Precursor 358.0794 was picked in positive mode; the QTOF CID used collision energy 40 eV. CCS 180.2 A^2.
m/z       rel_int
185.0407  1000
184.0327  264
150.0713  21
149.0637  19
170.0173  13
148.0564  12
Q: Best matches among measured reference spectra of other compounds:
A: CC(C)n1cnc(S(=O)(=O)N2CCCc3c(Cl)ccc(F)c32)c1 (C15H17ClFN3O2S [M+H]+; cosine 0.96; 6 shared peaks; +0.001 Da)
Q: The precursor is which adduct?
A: [M+H]+
Q: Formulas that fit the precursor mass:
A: C10H20ClF3NO5P (+0.4 ppm), C15H17ClFN3O2S (+2.0 ppm), C9H20N5O4PS2 (+7.5 ppm); 115 CHNOPSFCl formulas within 10 ppm
Q: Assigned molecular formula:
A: C15H17ClFN3O2S
Q: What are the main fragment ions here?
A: 184.0327 C9H8ClFN+
Q: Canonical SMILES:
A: CC(C)n1cnc(S(=O)(=O)N2CCCc3cc(Cl)cc(F)c32)c1
